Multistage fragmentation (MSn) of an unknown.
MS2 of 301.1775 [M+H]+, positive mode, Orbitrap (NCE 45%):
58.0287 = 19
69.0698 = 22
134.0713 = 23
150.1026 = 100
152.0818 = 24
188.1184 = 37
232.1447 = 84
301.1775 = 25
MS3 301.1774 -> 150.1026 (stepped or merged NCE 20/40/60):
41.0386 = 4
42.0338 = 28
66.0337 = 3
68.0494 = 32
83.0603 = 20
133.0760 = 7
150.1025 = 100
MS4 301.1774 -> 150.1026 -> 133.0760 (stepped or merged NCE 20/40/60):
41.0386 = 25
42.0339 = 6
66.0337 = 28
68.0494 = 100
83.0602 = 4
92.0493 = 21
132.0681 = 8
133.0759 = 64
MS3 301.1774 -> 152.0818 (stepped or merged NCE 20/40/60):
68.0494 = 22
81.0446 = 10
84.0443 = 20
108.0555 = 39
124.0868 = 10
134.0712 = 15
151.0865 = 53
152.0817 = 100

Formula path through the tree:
C15H21N6O+ -(C7H9N3O)-> C8H12N3+ -(H3N)-> C8H9N2+
C15H21N6O+ -(C8H11N3)-> C7H10N3O+
What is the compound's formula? C15H20N6O
Which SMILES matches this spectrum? [nH]1ncnc1C1CCC(CNc2cc(C)nc(C3CC3)n2)O1
